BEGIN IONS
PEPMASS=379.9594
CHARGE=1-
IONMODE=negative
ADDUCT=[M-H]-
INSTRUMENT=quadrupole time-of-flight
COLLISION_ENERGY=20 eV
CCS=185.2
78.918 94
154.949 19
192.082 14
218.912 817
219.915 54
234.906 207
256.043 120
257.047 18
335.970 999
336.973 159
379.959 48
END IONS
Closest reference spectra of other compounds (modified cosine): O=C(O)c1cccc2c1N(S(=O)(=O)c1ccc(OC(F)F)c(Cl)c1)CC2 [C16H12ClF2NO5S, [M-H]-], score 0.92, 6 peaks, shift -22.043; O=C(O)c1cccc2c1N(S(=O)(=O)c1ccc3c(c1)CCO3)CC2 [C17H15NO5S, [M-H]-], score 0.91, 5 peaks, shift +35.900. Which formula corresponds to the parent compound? C15H12BrNO4S. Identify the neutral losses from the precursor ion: CO2 (carbon dioxide) to 335.970. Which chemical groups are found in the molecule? carboxylic acid; aniline nitrogen; sulfonamide; benzene ring; aryl bromide. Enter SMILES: O=C(O)c1cccc2c1N(S(=O)(=O)c1ccc(Br)cc1)CC2. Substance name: 1-(4-bromobenzenesulfonyl)-2,3-dihydro-1H-indole-7-carboxylic acid.
